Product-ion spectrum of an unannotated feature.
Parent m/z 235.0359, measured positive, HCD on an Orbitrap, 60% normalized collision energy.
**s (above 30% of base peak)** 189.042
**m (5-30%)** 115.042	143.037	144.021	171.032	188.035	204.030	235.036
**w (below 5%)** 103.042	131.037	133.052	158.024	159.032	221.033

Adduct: [M+H]+
Formula: C10H6N2O5
Smiles: O=C(O)c1c[nH]c2c([N+](=O)[O-])cccc2c1=O
